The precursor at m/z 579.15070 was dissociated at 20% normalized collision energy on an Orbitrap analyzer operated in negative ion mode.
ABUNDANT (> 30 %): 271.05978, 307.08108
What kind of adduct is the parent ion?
[M-H]-
So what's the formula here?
C30H28O12
What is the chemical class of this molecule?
Phenylpropanoids and polyketides > Flavonoids > Flavonoid glycosides
Predicted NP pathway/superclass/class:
Shikimates and Phenylpropanoids > Flavonoids > Flavanones
Title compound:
7-[3-O-(4-Hydroxycinnamoyl)-beta-D-glucopyranosyloxy]-4',5-dihydroxyflavanone
Tentative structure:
c1cc(O)ccc1C=CC(=O)OC1C(O)C(CO)OC(Oc2cc(O)c3c(c2)OC(c2ccc(O)cc2)CC3=O)C1O
Exam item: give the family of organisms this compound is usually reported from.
Euphorbiaceae
